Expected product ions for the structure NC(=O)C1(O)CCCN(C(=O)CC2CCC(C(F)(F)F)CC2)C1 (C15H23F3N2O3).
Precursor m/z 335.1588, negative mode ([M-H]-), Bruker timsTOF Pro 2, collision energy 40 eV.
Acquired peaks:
- 143.0832 (100)
- 290.1379 (11)
- 98.0618 (9)
- 191.0694 (6)
- 125.0726 (3)
- 78.0351 (3)
- 80.0506 (2)
